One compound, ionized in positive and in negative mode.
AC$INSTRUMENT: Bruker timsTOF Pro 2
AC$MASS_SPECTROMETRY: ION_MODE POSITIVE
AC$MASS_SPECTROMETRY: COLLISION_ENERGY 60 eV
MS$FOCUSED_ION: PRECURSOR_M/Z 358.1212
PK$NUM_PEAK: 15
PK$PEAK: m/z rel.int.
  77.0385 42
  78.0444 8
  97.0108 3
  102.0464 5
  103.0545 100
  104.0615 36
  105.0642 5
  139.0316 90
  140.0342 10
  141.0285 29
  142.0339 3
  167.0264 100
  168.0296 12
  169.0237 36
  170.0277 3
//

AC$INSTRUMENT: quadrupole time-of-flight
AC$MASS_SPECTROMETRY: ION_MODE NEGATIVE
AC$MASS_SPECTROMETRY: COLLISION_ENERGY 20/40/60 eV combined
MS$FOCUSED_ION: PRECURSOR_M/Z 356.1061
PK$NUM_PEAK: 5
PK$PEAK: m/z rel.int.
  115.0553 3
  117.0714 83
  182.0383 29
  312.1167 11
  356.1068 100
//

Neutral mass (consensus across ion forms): 357.1139 from 358.1212 as [M+H]+; 357.1134 from 356.1061 as [M-H]-
Formula: C20H20ClNO3
Fragments: from the [M+H]+ precursor, 167.0264 C9H8ClO+; 139.0316 C8H8Cl+; 103.0545 C8H7+; 102.0464 C8H6+; 77.0385 C6H5+
Smiles: c1(Cl)cc(C)c(C)cc1C(=O)N1CC(C(=O)O)C(c2ccccc2)C1
